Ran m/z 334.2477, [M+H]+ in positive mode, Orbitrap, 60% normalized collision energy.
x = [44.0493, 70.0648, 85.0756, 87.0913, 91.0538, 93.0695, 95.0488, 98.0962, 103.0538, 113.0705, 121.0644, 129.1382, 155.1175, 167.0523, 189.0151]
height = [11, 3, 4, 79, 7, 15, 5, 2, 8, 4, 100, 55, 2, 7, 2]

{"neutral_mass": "333.2416", "candidate_formulas": "C12H28FN9O (+1.0 ppm), C14H32ClN7 (-1.0 ppm), C19H31N3O2 (-3.6 ppm), C17H30F3N3 (+3.7 ppm); 5 CHNOPSFCl formulas within 5 ppm", "formula": "C19H31N3O2", "fragments": "129.1382 C7H17N2+, 121.0644 C8H9O+, 93.0695 C7H9+, 87.0913 C4H11N2+, 44.0493 C2H6N+", "smiles": "c1(OC(C)C)ccc(C(C)NC(=O)N2CCN(C(C)C)CC2)cc1"}
